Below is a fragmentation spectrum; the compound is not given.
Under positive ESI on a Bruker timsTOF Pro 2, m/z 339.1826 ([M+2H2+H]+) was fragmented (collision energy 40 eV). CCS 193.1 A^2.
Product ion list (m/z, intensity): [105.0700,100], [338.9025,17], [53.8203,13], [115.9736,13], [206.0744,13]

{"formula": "C19H18N4O2", "name": "1-[(4-methylphenyl)methyl]-4-[3-(pyridin-4-yl)-1,2,4-oxadiazol-5-yl]pyrrolidin-2-one", "smiles": "c1(C)ccc(CN2CC(c3nc(-c4ccncc4)no3)CC2=O)cc1"}
